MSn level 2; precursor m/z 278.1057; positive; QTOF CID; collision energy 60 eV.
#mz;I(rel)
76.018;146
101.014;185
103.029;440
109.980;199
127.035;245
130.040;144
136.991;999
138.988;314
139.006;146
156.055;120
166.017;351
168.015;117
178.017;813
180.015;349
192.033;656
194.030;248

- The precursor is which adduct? [M+H]+
- Formulas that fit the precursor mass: C14H16ClN3O (+0.8 ppm), C9H16ClF4N3 (+5.5 ppm), C13H21Cl2NO (-5.8 ppm), C9H18F3NO3S (+8.9 ppm); 26 CHNOPSFCl formulas within 10 ppm
- Neutral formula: C14H16ClN3O
- Assigned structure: N#Cc1cnc(N(CC2CCOC2)C2CC2)c(Cl)c1
